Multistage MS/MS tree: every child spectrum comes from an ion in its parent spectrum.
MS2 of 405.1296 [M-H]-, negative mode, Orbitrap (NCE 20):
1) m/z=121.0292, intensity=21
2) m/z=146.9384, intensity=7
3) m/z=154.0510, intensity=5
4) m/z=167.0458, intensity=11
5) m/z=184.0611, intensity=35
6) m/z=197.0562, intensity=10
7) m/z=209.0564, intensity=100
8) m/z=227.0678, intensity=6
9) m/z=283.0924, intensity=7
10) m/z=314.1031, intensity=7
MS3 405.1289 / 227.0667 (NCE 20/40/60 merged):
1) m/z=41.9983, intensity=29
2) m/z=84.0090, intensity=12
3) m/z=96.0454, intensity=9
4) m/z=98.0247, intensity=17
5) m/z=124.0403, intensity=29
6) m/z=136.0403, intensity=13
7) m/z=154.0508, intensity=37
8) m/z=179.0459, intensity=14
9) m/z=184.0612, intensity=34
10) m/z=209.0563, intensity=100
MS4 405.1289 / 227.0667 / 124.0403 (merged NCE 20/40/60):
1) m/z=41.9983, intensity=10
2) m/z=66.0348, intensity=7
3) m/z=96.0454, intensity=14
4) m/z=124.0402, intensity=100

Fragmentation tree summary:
C19H21N2O8-, minus C10H10O3 gives C9H11N2O5-, minus C3H5NO3 gives C6H6NO2-
FORMULA: C19H22N2O8
SMILES: C=C1CCOC2(C(O)C(C)(O)COC(=O)c3ccccc3)NC(=O)C1(O)NC2=O
NAME: Bicyclomycin benzoate
